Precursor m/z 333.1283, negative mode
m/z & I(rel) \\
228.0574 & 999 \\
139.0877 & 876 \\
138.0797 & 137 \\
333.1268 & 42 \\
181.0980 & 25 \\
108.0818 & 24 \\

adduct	[M-H]-
formula	C17H22N2O3S
fragments	228.0574 C9H12N2O3S-; 139.0877 C7H11N2O-; 138.0797 C7H10N2O-
groups	amide, benzene ring
smiles	Cc1ccc(CS(=O)CC(=O)Nc2cc(C(C)(C)C)no2)cc1
instrument	Bruker timsTOF Pro 2
collision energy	stepped 20/40/60 eV
ccs	189.4
